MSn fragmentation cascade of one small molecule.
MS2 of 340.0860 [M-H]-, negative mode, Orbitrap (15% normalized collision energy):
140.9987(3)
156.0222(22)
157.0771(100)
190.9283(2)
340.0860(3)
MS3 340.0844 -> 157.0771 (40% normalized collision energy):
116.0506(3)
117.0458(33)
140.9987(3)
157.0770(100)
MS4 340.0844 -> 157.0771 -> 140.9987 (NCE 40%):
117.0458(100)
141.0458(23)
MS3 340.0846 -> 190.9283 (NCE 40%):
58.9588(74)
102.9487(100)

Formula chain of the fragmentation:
C18H15ClN3O2- -(C8H6ClNO2)-> C10H9N2-
FORMULA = C18H16ClN3O2
SMILES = COc1ccc(Cl)cc1NC(=O)Nc1cc(C)nc2ccccc12
